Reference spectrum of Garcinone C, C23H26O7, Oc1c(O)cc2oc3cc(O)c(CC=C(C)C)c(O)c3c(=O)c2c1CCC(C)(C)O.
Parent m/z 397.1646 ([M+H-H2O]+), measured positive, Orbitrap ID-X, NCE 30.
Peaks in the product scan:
<peak mz="341.1017" i="100"/>
<peak mz="285.0395" i="39"/>
<peak mz="397.1637" i="2"/>
<peak mz="323.0903" i="2"/>
